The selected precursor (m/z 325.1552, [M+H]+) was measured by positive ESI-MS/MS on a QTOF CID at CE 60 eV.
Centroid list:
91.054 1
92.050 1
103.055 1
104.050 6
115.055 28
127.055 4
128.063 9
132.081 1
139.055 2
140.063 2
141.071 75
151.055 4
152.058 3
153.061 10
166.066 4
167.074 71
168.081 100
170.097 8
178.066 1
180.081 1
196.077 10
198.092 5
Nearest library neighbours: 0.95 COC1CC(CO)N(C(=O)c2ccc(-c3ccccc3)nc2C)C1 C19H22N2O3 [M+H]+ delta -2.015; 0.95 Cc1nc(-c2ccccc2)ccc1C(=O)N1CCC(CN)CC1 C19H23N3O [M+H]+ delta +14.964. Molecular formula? C19H20N2O3. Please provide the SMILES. Cc1nc(-c2ccccc2)ccc1C(=O)N1CCCC(C(=O)O)C1.
